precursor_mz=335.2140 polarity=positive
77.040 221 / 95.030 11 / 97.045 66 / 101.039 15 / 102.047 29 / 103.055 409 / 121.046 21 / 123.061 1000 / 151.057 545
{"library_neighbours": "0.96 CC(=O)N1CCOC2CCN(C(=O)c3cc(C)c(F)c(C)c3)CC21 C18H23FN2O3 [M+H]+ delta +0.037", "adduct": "[M+H]+", "formula": "C19H27FN2O2", "smiles": "Cc1cc(C(=O)N2CCC(C3CC(N)CCO3)CC2)cc(C)c1F", "instrument": "Bruker timsTOF Pro 2", "collision_energy": "60 eV", "ccs": "185.6"}
